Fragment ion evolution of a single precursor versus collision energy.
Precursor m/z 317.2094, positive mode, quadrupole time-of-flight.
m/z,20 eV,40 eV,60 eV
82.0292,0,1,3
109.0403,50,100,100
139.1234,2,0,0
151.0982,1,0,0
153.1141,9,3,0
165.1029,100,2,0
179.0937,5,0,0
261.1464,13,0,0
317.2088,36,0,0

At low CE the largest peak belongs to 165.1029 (C9H13N2O+); by high CE, 109.0403 (C5H5N2O+) is largest.
adduct: [M+H]+
fragments: 261.1464 C12H17N6O+, 165.1029 C9H13N2O+, 109.0403 C5H5N2O+
formula: C16H24N6O
smiles: Cc1c(C(=O)N2CCCCC2c2nc[nH]n2)cnn1C(C)(C)C
